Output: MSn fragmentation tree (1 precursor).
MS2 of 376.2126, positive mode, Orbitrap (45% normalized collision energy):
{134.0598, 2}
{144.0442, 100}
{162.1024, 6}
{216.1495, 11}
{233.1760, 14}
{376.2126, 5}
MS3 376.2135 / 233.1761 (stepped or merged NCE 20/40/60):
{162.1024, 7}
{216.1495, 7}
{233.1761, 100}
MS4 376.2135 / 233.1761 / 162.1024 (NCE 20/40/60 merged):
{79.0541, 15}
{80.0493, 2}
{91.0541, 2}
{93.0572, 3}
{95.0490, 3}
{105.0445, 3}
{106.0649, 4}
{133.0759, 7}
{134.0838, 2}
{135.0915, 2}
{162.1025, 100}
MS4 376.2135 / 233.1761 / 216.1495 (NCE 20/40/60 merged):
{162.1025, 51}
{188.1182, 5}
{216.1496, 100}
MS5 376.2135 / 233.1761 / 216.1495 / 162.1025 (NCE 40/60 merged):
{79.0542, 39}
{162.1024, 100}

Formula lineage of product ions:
C22H26N5O+, minus C9H5NO gives C13H21N4+, minus C4H9N gives C9H12N3+
C22H26N5O+, minus C9H5NO gives C13H21N4+, minus H3N gives C13H18N3+, minus C4H6 gives C9H12N3+
adduct	[M+H]+
formula	C22H25N5O
smiles	O=C(NC1CCN(c2cc3c(nn2)CCCC3)CC1)c1cccc2[nH]ccc12
